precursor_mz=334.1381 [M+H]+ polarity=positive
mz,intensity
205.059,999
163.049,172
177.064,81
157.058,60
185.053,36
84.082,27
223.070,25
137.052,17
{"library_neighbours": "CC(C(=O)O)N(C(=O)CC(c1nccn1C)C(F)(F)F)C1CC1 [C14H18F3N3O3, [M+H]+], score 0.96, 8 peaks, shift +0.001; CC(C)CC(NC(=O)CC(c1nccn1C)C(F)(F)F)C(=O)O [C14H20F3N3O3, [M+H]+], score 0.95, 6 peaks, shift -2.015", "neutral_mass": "333.1300", "candidate_formulas": "C16H22ClF2NO2 (+0.3 ppm), C14H18F3N3O3 (+2.4 ppm), C12H15N9O3 (+3.1 ppm), C14H21F2N3O2S (-4.3 ppm), C12H23N5O2S2 (+4.5 ppm); 54 CHNOPSFCl formulas within 10 ppm", "formula": "C14H18F3N3O3", "diagnostic_ions": "84.082 = tetrahydropyridinium (piperidine type)", "smiles": "N1(C(=O)CC(c2nccn2C)C(F)(F)F)CCCCC1C(=O)O", "instrument": "Bruker timsTOF Pro 2", "collision_energy": "40 eV", "ccs": "166.5"}
